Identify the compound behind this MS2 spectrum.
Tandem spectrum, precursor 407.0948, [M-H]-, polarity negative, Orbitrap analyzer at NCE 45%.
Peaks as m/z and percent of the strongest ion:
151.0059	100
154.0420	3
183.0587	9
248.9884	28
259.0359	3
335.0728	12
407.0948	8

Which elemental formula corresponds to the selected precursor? C18H20ClN4O3S-. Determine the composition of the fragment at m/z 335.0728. C15H16ClN4OS-. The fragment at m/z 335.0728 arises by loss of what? C3H4O2. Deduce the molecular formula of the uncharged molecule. C18H21ClN4O3S. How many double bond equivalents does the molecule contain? 10. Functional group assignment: amide, aniline nitrogen, carbamate, benzene ring, piperazine, thiazole, aryl chloride. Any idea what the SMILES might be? CCOC(=O)N1CCN(C(=O)Cc2csc(Nc3cccc(Cl)c3)n2)CC1.
